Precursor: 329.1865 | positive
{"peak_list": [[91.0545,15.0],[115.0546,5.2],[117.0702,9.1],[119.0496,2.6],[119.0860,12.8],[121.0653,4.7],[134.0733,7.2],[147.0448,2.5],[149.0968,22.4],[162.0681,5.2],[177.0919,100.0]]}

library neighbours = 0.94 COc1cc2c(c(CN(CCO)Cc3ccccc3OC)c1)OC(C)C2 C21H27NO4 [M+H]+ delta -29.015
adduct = [M+H]+
formula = C19H24N2O3
precursor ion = C19H25N2O3+
fragments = 177.0919 C11H13O2+, 149.0968 C10H13O+, 91.0545 C7H7+
smiles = COc1cc(CNCc2noc3c2CCCC3)c2c(c1)CC(C)O2
instrument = Bruker timsTOF Pro 2
collision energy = 20/40/60 eV combined
ccs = 184.5
